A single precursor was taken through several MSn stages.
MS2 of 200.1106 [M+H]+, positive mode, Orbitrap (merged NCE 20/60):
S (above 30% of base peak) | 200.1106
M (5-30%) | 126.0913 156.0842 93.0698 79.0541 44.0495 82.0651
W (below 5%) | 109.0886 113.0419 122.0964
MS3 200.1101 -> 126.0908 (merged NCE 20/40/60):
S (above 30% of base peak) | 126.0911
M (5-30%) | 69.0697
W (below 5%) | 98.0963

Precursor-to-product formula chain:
C10H18NOS+ -(C3H6S)-> C7H12NO+
1. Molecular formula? C10H17NOS
2. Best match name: Cevimeline
3. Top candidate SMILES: C1CC2CCN1CC21CSC(C)O1
